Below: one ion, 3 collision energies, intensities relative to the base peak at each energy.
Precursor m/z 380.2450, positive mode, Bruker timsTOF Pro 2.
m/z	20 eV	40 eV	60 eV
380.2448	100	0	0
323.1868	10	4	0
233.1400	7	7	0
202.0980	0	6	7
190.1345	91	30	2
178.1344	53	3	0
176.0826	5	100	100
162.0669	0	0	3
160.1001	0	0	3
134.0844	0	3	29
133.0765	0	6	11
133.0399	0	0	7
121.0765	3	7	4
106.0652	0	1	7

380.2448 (C22H30N5O+) dominates at low energy and 176.0826 (C9H10N3O+) at high energy.
Adduct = [M+H]+
Formula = C22H29N5O
Smiles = Cc1ccc2c(c1)CCN(C(=O)NCc1ccc(N3CCN(C)CC3)nc1)C2
